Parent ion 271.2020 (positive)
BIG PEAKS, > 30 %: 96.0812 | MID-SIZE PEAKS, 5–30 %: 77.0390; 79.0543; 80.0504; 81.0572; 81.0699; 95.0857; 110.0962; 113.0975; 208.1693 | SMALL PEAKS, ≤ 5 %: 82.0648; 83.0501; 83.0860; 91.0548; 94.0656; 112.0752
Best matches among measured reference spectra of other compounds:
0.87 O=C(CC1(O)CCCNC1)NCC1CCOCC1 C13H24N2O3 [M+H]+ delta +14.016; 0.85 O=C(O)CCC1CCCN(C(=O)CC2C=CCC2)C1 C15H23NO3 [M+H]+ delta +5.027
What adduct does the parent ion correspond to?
[M+H]+
Possible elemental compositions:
C14H26N2O3 (+1.4 ppm), C12H23FN6 (-7.8 ppm), C14H26F4 (-8.7 ppm); 4 CHNOPSFCl formulas within 10 ppm
Neutral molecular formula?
C14H26N2O3
SMILES:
NC(=O)CC1(O)CCCN(CCC2CCOCC2)C1
MS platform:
Bruker timsTOF Pro 2
Energy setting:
60 eV
Collision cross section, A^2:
165.5
